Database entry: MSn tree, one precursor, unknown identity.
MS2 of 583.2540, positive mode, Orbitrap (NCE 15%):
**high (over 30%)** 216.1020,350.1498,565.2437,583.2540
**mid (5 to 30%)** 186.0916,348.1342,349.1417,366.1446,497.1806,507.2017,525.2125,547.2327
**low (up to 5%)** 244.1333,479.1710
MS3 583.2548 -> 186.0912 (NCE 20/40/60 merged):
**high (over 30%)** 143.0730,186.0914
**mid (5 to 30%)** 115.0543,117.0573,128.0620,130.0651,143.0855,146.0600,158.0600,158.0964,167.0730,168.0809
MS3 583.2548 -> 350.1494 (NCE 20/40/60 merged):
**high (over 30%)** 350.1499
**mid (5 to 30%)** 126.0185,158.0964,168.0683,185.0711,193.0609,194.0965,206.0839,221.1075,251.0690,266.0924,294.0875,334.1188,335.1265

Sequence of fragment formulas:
C33H35N4O6+ -(C21H23N3O5)-> C12H12NO+
C33H35N4O6+ -(C13H15NO3)-> C20H20N3O3+
{"adduct": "[M+H]+", "formula": "C33H34N4O6", "class": "Indoles and derivatives / Pyrroloindoles", "smiles": "COC1C2(O)C(=O)N3C=CC(C)(C)c4[nH]c5ccccc5c4C=C3C(=O)N2C23C(CO)C(C)(C)N2c2ccccc2C13O", "name": "Okaramine D", "reported_from": "Penicillium simplicissimum"}
